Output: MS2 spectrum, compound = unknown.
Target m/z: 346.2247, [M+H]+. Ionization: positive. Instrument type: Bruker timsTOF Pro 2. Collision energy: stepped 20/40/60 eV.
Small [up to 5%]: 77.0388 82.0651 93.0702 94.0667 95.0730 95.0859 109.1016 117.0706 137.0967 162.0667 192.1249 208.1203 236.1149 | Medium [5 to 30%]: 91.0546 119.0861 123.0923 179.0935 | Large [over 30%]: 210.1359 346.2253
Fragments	236.1149 C10H14N5O2+; 210.1359 C9H16N5O+; 179.0935 C8H11N4O+; 137.0967 C9H13O+; 119.0861 C9H11+; 109.1016 C8H13+; 93.0702 C7H9+; 91.0546 C7H7+
Formula	C18H27N5O2
Rdbe	8
Groups	amide; piperidine
Smiles	CNC(=O)c1nc(C2CCN(C(=O)C3CC3C3CCCC3)CC2)n[nH]1
